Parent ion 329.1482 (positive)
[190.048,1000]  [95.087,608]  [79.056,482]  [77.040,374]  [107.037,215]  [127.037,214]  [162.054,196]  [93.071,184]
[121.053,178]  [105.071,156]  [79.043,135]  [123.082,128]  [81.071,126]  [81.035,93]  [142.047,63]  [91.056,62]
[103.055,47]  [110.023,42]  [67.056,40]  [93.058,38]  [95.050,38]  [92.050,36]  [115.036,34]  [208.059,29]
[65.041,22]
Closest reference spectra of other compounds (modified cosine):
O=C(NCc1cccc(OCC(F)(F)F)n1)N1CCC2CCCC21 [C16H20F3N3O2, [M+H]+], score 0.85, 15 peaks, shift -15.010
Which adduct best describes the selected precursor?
[M+H]+
exact_mass_neutral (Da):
328.1399
Determine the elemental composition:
C16H19F3N2O2
Write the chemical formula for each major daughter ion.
190.048 C8H7F3NO+, 162.054 C7H7F3N+, 95.087 C7H11+, 81.071 C6H9+, 67.056 C5H7+
Inferred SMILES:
C12(CCCC1)CC2C(=O)NCc1cccc(OCC(F)(F)F)n1
MS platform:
Bruker timsTOF Pro 2
Which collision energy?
60 eV
Collision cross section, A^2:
172.6
